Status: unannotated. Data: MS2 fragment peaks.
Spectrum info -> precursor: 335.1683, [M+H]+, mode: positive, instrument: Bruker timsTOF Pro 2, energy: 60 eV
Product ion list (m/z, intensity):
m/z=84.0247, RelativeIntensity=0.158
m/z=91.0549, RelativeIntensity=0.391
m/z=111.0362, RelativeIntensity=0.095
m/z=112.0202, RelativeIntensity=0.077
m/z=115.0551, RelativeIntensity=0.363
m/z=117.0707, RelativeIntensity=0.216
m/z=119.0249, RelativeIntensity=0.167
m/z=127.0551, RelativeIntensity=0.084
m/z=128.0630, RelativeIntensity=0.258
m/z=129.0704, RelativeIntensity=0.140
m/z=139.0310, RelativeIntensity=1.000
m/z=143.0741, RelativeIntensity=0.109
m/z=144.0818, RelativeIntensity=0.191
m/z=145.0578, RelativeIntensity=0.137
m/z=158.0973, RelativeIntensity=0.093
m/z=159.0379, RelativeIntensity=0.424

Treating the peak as [M+H]+ leaves a neutral of 335.1683 - 1.0073 = 334.1610 Da.
39 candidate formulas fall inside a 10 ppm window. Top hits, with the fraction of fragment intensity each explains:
C12H18N10O2 -1.2 ppm, 92%
C17H20F2N4O +1.5 ppm, 100%
C14H21F3N4O2 -1.9 ppm, 96%
C15H25F2N2O2P -3.4 ppm, 96%
C12H23FN6O2S +6.9 ppm, 96%
Final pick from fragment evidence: C17H20F2N4O, at +1.5 ppm, RDBE 9.
Interpreting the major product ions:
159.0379 C6H5F2N2O+, loss of C11H16N2
139.0310 C6H4FN2O+, loss of C11H17FN2
129.0704 C10H9+, loss of C7H12F2N4O
119.0249 C6H3N2O+, loss of C11H18F2N2
The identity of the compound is CN1CC(NC(=O)c2ccnn2CC(F)F)C(c2ccccc2)C1, formula C17H20F2N4O.
